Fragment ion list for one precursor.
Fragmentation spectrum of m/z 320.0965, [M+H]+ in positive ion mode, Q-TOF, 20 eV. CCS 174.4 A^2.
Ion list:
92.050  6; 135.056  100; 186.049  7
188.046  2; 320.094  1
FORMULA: C16H15ClFN3O
SMILES: O=C(NCc1ccccn1)N1CCc2c(Cl)cc(F)cc2C1
